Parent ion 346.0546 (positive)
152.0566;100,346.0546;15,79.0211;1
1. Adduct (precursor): [M+H]+
2. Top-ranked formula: C10H12N5O7P
3. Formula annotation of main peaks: 152.0566 C5H6N5O+
4. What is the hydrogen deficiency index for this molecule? 8
5. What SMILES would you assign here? NC1=NC(=O)C2N=CN(C3OC4COP(=O)(O)OC4C3O)C2=N1
6. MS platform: Orbitrap ID-X
7. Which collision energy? NCE 20
